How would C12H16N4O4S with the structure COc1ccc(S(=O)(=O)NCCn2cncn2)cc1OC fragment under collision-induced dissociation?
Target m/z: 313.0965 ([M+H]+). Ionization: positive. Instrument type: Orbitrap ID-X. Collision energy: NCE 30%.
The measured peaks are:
70.040	25	C2H4N3+
109.065	74	C7H9O+
125.060	11	C7H9O2+
135.055	5
137.060	70	C8H9O2+
138.068	8	C8H10O2+
153.055	11
175.029	10	C4H7N4O2S+
201.022	10	C8H9O4S+
219.033	36	C9H7N4OS+
244.064	100	C10H14NO4S+
313.097	17	C12H17N4O4S+
